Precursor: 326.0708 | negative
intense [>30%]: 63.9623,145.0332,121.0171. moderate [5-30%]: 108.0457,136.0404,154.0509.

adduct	[M-H]-
formula	C14H17NO6S
groups	carboxylic acid, phenol, methoxy, aniline nitrogen, sulfonamide, benzene ring
smiles	C(=O)(O)c1cc(NS(=O)(=O)C2=CCCCC2)c(O)c(OC)c1
instrument	Orbitrap ID-X
collision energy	NCE 60
